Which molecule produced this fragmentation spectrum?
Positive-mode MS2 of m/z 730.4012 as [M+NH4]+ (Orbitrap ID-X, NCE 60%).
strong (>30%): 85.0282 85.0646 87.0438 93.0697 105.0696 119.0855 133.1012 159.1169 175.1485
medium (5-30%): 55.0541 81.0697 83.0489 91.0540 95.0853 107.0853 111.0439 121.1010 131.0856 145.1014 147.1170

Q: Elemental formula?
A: C36H56O14
Q: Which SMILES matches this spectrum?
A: COC1C(O)C(OC2CC(O)C3(C)C(CCC4C3CCC3(C)C(C5=CC(=O)OC5)CCC43O)C2)OC(C)C1OC1OC(CO)C(O)C(O)C1O
Q: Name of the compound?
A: Acobioside a
Q: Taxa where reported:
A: Acokanthera oblongifolia
